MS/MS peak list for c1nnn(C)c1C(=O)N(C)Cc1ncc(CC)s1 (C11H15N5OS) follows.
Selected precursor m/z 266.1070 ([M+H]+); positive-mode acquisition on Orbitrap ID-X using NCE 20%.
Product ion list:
BIG PEAKS (>30%): 126.0371
MID-SIZE PEAKS (5-30%): 157.0794 238.1011 266.1073
SMALL PEAKS (<5%): 82.0287 99.0263 113.0709 114.0372 141.0771 167.0639
